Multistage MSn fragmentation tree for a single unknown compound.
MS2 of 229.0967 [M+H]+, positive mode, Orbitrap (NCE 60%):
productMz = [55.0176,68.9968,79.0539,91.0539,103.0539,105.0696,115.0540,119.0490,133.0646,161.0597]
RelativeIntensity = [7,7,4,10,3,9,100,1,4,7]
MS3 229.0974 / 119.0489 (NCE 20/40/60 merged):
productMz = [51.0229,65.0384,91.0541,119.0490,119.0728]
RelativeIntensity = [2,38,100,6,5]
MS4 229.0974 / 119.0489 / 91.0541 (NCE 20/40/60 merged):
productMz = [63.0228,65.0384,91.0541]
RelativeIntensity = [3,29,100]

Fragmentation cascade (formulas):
C13H13N2O2+, minus C5H6N2O gives C8H7O+, minus CO gives C7H7+
Identify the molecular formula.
C13H12N2O2
Q: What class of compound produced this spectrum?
Phenylpropanoids and polyketides > Cinnamic acids and derivatives > Cinnamic acids
Proposed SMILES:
O=C(O)C=Cc1ccc(Cn2ccnc2)cc1
Which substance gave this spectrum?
ozagrel
